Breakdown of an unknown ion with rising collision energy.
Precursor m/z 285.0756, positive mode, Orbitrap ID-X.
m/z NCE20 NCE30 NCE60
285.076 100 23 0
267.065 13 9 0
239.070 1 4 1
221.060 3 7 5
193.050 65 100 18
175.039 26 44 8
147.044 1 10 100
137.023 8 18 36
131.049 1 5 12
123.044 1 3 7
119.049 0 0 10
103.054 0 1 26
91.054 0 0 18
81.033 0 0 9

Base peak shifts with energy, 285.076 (C16H13O5+) first, then 147.044 (C9H7O2+) at the top of the ramp.
1. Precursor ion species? [M+H]+
2. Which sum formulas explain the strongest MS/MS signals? 267.065 C16H11O4+, 193.050 C10H9O4+, 175.039 C10H7O3+, 147.044 C9H7O2+, 137.023 C7H5O3+, 131.049 C9H7O+, 119.049 C8H7O+, 103.054 C8H7+
3. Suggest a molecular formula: C16H12O5
4. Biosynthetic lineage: Shikimates and Phenylpropanoids; Flavonoids; Aurones
5. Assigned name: Sappanone a
6. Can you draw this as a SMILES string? O=C1C(=Cc2ccc(O)c(O)c2)COc2cc(O)ccc21
7. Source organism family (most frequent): Fabaceae
